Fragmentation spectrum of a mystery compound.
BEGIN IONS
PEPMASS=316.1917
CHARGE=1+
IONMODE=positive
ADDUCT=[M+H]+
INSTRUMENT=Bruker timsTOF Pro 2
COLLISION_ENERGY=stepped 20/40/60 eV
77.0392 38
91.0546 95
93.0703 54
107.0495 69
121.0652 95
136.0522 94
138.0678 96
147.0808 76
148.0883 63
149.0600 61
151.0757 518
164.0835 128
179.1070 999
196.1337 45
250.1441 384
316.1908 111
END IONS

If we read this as [M+H]+, the neutral should be 316.1917 - 1.0073 = 315.1844 Da.
At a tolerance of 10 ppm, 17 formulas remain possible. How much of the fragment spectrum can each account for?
C19H25NO3 +3.1 ppm, 99%
C13H26N5O2P +6.4 ppm, 86%
C12H22FN7O2 +8.0 ppm, 85%
Preferred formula C19H25NO3 -- +3.1 ppm, RDBE 8, strongest fragment support.
The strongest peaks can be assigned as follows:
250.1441 C14H20NO3+, loss of C5H6
179.1070 C11H15O2+, loss of C8H11NO
164.0835 C10H12O2+, loss of C9H14NO
151.0757 C9H11O2+, loss of C10H15NO
147.0808 C10H11O+, loss of C9H15NO2
138.0678 C8H10O2+, loss of C11H16NO
136.0522 C8H8O2+, loss of C11H18NO
121.0652 C8H9O+, loss of C11H17NO2; methoxybenzyl
91.0546 C7H7+, loss of C12H19NO3; benzyl/tropylium
Explained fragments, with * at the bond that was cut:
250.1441 *CC(*)C(=O)NC(C)Cc1ccc(OC)c(OC)c1
179.1070 *C(C)Cc1ccc(OC)c(OC)c1
151.0757 *Cc1ccc(OC)c(OC)c1
138.0678 *c1ccc(OC)c(OC)c1
Spectrum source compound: COc1ccc(CC(C)NC(=O)C2CC3C=CC2C3)cc1OC, C19H25NO3.
